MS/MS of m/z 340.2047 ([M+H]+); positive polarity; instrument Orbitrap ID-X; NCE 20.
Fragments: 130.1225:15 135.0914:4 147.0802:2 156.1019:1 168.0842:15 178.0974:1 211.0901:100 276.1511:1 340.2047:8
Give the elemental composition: C17H29N3O2S. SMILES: CC(NC(=O)N(C)CC1CCOCC1)c1nc(C(C)(C)C)cs1.
